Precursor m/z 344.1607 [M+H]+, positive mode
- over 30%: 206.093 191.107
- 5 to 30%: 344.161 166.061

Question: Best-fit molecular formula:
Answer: C18H21N3O4
Question: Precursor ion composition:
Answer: C18H22N3O4+
Question: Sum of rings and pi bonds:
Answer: 10
Question: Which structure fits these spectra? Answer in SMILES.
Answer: COc1ccc(OC)c(C2CCCN2C(=O)c2ccnc(OC)n2)c1
Question: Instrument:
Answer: Orbitrap ID-X
Question: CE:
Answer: 15% (normalized)
